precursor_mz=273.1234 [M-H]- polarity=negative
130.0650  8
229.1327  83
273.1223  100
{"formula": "C15H18N2O3", "fragments": "229.1327 C14H17N2O-; 130.0650 C9H8N-", "rdbe": "8", "class": "Organic acids and derivatives / Carboxylic acids and derivatives", "groups": "carboxylic acid; amide; benzene ring; indole", "smiles": "CC(C)C(NC(=O)c1ccc2ccn(C)c2c1)C(=O)O", "instrument": "Orbitrap ID-X", "collision_energy": "NCE 20%"}
